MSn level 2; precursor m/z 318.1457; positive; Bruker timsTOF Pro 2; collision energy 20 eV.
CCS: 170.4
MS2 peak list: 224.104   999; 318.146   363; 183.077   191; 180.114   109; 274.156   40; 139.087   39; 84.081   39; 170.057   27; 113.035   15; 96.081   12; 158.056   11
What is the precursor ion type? [M+H]+. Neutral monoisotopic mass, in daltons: 317.1376. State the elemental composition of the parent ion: C16H20N3O4+. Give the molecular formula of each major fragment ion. 274.156 C15H20N3O2+, 224.104 C10H14N3O3+, 183.077 C8H11N2O3+, 180.114 C9H14N3O+, 84.081 C5H10N+. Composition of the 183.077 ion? C8H11N2O3+. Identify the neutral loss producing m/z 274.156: CO2. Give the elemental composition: C16H19N3O4. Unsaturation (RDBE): 9. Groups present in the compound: amide; benzene ring; pyrrolidine. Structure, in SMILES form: Cc1nn(CC(=O)N2CCCC2COc2ccccc2)c(=O)o1.
